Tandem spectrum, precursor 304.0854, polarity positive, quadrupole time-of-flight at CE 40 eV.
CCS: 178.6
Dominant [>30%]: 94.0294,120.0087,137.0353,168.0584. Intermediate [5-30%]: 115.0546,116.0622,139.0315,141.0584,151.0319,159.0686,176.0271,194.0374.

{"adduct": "[M+H]+", "formula": "C15H14ClN3O2", "smiles": "C1Cc2c(Cl)cccc2CN1C(=O)c1cc(C(N)=O)c[nH]1"}
